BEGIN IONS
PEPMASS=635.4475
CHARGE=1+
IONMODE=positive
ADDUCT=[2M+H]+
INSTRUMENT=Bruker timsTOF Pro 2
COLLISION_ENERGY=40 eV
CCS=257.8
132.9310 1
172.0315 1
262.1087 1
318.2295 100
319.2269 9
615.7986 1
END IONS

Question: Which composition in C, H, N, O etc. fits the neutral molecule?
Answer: C17H27N5O
Question: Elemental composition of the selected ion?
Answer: C34H55N10O2+
Question: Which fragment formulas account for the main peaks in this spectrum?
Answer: 318.2295 C17H28N5O+
Question: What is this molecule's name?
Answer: 1-{1-[5-(pyrrolidin-3-yl)-1H-pyrazole-4-carbonyl]pyrrolidin-3-yl}piperidine
Question: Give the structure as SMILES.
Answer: O=C(c1cn[nH]c1C1CCNC1)N1CCC(N2CCCCC2)C1
